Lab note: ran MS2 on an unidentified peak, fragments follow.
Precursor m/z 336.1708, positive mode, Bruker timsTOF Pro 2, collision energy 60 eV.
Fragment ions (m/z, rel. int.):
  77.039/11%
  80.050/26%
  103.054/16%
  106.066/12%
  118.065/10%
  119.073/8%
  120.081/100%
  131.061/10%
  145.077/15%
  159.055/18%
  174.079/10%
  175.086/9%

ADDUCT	[M+H]+
FORMULA	C20H21N3O2
SMILES	CC(=O)Nc1ccc(C(C)Nc2ccc3nc(C4CC4)oc3c2)cc1
